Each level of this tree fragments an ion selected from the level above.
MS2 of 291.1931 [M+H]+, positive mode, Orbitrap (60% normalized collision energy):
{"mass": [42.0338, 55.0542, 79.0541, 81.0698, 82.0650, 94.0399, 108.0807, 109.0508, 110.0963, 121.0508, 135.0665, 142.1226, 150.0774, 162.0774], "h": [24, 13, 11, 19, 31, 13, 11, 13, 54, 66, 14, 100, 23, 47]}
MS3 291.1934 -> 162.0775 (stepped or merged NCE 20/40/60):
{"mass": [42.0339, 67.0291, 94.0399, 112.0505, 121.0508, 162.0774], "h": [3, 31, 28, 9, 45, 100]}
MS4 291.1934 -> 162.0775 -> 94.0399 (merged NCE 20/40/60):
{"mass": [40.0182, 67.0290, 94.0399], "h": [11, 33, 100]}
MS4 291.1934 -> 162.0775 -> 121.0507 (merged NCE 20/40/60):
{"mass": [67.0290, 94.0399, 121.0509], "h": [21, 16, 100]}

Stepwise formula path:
C14H23N6O+ -(C7H15NO)-> C7H8N5+ -(C2H3N)-> C5H5N4+
Which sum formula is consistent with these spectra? C14H22N6O
Resolved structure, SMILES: COCC1(CNc2nccn3c(C)nnc23)CCNCC1
